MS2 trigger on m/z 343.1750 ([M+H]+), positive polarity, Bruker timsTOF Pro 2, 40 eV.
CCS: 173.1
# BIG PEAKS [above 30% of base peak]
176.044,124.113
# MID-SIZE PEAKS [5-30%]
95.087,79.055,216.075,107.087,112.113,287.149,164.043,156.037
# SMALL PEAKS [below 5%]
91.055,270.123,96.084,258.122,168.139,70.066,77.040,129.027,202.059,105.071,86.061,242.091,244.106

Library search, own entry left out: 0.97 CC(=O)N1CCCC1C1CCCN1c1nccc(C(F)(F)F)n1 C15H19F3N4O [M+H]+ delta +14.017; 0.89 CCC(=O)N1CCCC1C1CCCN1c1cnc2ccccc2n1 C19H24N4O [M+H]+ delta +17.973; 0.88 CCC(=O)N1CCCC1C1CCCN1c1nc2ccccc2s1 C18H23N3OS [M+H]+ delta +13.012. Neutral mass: 342.1667. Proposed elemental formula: C16H21F3N4O. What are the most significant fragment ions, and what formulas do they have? 176.044 C6H5F3N3+, 124.113 C8H14N+, 95.087 C7H11+. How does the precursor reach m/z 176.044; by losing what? C10H17NO. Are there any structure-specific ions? 70.066 = pyrrolinium (proline/pyrrolidine immonium). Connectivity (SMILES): CCC(=O)N1CCCC1C1CCCN1c1nccc(C(F)(F)F)n1.
